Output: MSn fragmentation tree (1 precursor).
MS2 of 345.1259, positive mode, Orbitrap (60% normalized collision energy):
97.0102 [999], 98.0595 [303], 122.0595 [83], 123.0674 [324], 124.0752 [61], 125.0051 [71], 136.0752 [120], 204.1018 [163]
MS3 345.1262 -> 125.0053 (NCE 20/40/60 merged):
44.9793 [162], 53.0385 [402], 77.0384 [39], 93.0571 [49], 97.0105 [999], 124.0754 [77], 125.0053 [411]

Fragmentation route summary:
C18H21N2O3S+ -(C12H16N2O2)-> C6H5OS+
{"adduct": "[M+H]+", "formula": "C18H20N2O3S", "smiles": "COc1ccc(N2CC(CNC(=O)Cc3cccs3)CC2=O)cc1"}
